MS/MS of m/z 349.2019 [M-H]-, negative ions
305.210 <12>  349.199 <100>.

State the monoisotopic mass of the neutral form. 350.2093. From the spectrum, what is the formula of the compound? C20H30O5. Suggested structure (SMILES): CC1C2=CC(=O)OC2(O)CC2C1C(O)CC1C(C)(CO)CCCC21C. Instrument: Orbitrap ID-X. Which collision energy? NCE 20%.
